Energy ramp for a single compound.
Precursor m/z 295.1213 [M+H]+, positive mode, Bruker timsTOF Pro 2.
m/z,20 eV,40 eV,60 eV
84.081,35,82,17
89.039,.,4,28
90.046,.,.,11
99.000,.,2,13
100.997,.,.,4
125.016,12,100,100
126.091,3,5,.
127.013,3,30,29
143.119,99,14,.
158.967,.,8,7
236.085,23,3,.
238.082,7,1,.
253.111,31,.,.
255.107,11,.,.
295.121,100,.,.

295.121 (C15H20ClN2O2+) is most intense at low collision energy but is overtaken by 125.016 (C7H6Cl+) at high collision energy.
Q: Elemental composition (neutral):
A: C15H19ClN2O2
Q: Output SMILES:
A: C1(NC(C)=O)CCN(C(=O)Cc2cccc(Cl)c2)CC1
